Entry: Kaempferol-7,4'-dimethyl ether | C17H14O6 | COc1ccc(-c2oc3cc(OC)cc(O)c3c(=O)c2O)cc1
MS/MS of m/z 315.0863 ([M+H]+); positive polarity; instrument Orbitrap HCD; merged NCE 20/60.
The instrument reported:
# m/z intensity
315.086 100
272.068 16
244.073 11
167.033 9
271.060 8
300.062 7
243.065 7
121.064 6
229.049 6
135.044 4
